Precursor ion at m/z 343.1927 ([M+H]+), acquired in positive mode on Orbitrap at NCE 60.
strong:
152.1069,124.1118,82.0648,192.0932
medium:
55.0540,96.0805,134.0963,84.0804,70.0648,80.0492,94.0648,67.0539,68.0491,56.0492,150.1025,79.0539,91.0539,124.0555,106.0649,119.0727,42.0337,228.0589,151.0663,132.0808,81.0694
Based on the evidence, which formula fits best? C19H23FN4O. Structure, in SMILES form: Cc1cc(NC(=O)C2CCN(C3CC3)CC2)n(-c2ccccc2F)n1.
